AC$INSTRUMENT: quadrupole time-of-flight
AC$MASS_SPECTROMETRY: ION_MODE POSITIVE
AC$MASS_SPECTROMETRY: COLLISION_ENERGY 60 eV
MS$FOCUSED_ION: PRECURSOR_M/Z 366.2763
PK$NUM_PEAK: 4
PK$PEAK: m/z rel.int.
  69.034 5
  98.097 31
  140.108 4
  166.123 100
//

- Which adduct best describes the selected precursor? [M+H]+
- Possible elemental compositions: C20H35N3O3 (+3.2 ppm), C18H32FN7 (-3.6 ppm), C18H37F2N3S (+3.8 ppm), C17H37ClFN5 (-8.6 ppm), C18H34F3N3O (+9.9 ppm); 17 CHNOPSFCl formulas within 10 ppm
- Candidate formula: C20H35N3O3
- Formula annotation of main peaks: 166.123 C10H16NO+; 140.108 C8H14NO+; 98.097 C6H12N+; 69.034 C4H5O+
- Structure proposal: CC(CC(=O)N1CCCCC1CN1CCOCC1)NC(=O)C1CCCC1
